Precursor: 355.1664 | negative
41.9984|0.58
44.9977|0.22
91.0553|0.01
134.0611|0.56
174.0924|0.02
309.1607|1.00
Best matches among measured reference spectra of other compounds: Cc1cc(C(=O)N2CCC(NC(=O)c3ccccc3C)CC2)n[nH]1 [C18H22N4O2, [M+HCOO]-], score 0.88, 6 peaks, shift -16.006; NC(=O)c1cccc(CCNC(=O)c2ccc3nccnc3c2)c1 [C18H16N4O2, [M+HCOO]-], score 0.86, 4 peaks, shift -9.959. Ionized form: [M+HCOO]-. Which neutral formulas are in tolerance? C10H24FN6O2P (-0.1 ppm), C19H22N2O2 (+0.2 ppm), C11H24ClFN6O (-0.7 ppm); 12 CHNOPSFCl formulas within 5 ppm. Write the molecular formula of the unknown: C19H22N2O2. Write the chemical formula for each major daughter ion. 309.1607 C19H21N2O2-; 134.0611 C8H8NO-; 41.9984 CNO-. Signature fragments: 41.9984 = cyanate. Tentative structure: Cc1ccccc1C(=O)NCC(C)NC(=O)c1ccccc1C. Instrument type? Orbitrap ID-X, MSn scans merged into one pseudo-MS2. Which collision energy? NCE 15/20/40/60 merged.
